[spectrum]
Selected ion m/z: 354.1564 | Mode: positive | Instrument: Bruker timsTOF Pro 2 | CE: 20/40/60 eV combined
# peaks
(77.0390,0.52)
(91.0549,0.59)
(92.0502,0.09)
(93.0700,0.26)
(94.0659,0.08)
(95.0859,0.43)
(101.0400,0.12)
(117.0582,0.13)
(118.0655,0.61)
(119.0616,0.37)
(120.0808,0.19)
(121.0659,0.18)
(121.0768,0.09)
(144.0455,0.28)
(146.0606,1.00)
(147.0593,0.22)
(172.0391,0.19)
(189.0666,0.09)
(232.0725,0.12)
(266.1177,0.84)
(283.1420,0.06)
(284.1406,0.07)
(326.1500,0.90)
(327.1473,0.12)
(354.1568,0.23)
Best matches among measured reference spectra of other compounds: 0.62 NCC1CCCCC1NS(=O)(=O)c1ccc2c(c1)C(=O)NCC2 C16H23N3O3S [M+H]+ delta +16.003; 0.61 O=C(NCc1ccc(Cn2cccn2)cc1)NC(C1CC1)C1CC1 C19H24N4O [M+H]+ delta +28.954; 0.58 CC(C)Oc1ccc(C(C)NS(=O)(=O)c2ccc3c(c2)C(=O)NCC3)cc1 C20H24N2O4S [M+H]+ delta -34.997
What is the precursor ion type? [M+H]+
Formula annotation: C18H19N5O3
Proposed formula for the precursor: C18H20N5O3+
Fragment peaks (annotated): 326.1500 C18H20N3O3+; 266.1177 C17H16NO2+; 146.0606 C9H8NO+; 119.0616 C7H7N2+; 118.0655 C8H8N+; 95.0859 C7H11+; 91.0549 C7H7+; 77.0390 C6H5+
Observed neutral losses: N2 (nitrogen) to 326.1500
Number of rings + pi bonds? 12
SMILES: C#CCCC1(CCC(=O)Nc2ccc(C3CC(=O)NC(=O)N3)cc2)N=N1
